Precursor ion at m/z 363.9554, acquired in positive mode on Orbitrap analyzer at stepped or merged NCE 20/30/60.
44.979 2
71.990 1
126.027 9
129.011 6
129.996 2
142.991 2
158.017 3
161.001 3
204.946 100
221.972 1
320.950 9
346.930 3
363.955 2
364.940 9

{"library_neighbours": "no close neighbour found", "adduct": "[M+H]+", "neutral_mass": "362.9489", "formula": "C11H8BrF2N3O2S", "smiles": "NC(=O)c1c(OCc2c(F)cc(Br)cc2F)nsc1N"}
